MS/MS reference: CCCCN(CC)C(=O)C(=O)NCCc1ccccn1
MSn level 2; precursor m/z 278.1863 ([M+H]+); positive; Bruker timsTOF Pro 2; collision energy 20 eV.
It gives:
(102.128,68) "C6H16N+" | (106.066,222) "C7H8N+" | (128.107,102) "C7H14NO+" | (149.071,841) "C8H9N2O+" | (278.187,1000) "C15H24N3O2+"
